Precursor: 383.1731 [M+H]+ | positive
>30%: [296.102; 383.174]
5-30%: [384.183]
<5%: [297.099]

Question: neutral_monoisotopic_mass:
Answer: 382.1641
Question: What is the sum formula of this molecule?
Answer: C20H22N4O4
Question: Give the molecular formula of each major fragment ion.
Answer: 297.099 C15H13N4O3+, 296.102 C16H14N3O3+
Question: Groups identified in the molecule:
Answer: amide; benzene ring; pyridine; morpholine
Question: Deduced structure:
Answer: CNC(=O)c1ccc(C(=O)Nc2ccc(C)c(C(=O)N3CCOCC3)c2)cn1
Question: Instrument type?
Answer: Bruker timsTOF Pro 2
Question: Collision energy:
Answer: 20 eV
Question: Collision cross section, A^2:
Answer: 155.4
